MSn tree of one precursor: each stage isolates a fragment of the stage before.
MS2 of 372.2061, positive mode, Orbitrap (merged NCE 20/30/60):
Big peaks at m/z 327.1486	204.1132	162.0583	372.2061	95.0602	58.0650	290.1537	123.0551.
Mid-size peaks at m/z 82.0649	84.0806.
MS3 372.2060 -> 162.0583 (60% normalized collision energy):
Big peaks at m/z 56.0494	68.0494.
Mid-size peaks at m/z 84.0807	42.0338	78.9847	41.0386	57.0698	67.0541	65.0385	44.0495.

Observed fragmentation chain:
C16H30N5O3S+ -(C10H18N4O)-> C6H12NO2S+
Adduct	[M+H]+
Formula	C16H29N5O3S
Smiles	C(=O)(C(c1cncn1C)N(C)C)N1CCC(N(CC)S(C)(=O)=O)CC1
